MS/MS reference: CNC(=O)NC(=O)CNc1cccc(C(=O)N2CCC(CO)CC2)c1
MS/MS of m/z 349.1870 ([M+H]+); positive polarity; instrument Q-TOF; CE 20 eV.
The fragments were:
SMALL PEAKS [up to 5%]: 349.1873 [C17H25N4O4+] 247.1447 [C14H19N2O2+] 234.0879 [C11H12N3O3+] 292.1657 [C15H22N3O3+] | MID-SIZE PEAKS [5 to 30%]: 183.1495 203.0451 [C10H7N2O3+] | BIG PEAKS [over 30%]: 318.1453 [C16H20N3O4+]
Collision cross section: 182.2
